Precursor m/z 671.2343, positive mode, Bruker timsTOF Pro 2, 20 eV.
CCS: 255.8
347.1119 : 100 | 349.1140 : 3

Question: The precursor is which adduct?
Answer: [2M+Na]+
Question: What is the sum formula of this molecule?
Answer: C17H16N4O3
Question: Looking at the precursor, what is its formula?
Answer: C34H32N8NaO6+
Question: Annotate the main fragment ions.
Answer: 347.1119 C17H16N4NaO3+
